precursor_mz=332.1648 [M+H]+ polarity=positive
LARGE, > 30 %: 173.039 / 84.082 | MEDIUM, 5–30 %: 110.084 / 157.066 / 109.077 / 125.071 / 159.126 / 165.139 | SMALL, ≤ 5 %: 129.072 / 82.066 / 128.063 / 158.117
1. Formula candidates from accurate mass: C11H26FN3O5S (-0.6 ppm), C16H27Cl2N3 (-2.1 ppm), C19H22FNO3 (-2.6 ppm), C14H25N3O4S (+2.9 ppm), C19H25NO2S (-9.3 ppm); 43 CHNOPSFCl formulas within 10 ppm
2. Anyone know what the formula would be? C14H25N3O4S
3. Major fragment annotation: 159.126 C8H17NO2+; 110.084 C6H10N2+; 109.077 C6H9N2+; 84.082 C5H10N+; 82.066 C5H8N+
4. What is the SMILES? COCC1CN(S(=O)(=O)c2c(C)nn(C)c2C)CC(C)(C)O1
5. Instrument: Bruker timsTOF Pro 2
6. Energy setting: 40 eV
